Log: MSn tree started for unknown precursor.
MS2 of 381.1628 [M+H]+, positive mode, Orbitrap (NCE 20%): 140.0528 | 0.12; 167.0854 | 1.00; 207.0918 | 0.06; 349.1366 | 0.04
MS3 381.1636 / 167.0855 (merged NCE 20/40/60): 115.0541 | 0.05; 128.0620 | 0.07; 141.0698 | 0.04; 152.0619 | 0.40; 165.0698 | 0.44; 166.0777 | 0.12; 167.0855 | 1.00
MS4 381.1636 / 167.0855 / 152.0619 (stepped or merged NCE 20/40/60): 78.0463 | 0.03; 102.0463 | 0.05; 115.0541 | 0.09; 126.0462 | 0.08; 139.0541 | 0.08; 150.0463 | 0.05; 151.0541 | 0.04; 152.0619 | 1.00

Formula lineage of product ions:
C22H25N2O2S+, minus C9H14N2O2S gives C13H11+, minus CH3 gives C12H8+
{"formula": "C22H24N2O2S", "smiles": "COC(CNC(=O)NC(c1ccccc1)c1ccccc1)c1ccc(C)s1"}
